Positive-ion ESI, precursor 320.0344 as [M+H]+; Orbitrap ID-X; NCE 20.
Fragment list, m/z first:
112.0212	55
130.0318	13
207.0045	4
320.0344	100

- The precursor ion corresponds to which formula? C14H14N3S3+
- Exercise: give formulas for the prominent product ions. 207.0045 C9H7N2S2+, 112.0212 C5H6NS+
- m/z 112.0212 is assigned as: C5H6NS+
- Best-fit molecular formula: C14H13N3S3
- From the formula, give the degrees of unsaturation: 10
- Structure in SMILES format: Cc1nc(CSc2ncnc3sc4c(c23)CCC4)cs1
